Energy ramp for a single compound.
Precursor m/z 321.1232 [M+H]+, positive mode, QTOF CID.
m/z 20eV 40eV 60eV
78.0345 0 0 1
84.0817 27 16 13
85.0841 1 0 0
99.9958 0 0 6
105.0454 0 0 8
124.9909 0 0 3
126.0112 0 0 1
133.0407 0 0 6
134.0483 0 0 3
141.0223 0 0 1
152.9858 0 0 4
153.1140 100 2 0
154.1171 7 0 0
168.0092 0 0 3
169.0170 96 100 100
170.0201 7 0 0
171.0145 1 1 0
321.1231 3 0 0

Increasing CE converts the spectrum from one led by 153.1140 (C7H13N4+) to one led by 169.0170 (C7H6ClN2O+).
Which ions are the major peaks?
169.0170 C7H6ClN2O+, 153.1140 C7H13N4+, 84.0817 C5H10N+
Write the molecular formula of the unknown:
C14H17ClN6O
Give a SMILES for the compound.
c1(Cl)c(NC(=O)N2CCCC(n3ccnn3)C2)ccnc1C
Title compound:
N-(3-chloro-2-methylpyridin-4-yl)-3-(1H-1,2,3-triazol-1-yl)piperidine-1-carboxamide
